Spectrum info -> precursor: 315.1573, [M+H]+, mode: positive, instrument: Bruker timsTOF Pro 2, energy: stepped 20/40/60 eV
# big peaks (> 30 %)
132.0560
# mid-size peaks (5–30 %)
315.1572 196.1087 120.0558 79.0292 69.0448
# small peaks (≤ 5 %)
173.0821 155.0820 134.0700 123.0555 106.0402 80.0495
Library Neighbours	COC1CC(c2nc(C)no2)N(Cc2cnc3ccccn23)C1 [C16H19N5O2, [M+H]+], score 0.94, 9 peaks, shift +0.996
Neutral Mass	314.1491
Formula	C15H18N6O2
Fragments	196.1087 C9H14N3O2+; 155.0820 C7H11N2O2+; 134.0700 C7H8N3+; 132.0560 C7H6N3+; 120.0558 C6H6N3+; 80.0495 C5H6N+; 79.0292 C4H3N2+; 69.0448 C3H5N2+
Smiles	COC1CC(c2nc(C)no2)N(Cc2cnc3ncccn23)C1
Name	5-[(2R,4R)-1-({imidazo[1,2-a]pyrimidin-3-yl}methyl)-4-methoxypyrrolidin-2-yl]-3-methyl-1,2,4-oxadiazole
